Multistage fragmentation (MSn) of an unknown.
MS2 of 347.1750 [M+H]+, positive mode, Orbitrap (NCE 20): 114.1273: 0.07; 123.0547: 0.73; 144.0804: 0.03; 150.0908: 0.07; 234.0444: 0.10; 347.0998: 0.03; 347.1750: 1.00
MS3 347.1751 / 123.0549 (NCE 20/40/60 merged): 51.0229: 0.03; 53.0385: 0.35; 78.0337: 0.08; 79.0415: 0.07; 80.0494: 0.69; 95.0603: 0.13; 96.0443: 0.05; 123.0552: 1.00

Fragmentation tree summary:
C22H23N2O2+, minus C16H16O gives C6H7N2O+
{"formula": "C22H22N2O2", "smiles": "c1(C(=O)NC(Cc2ccccc2)c2ccc(OCC)cc2)ccncc1"}
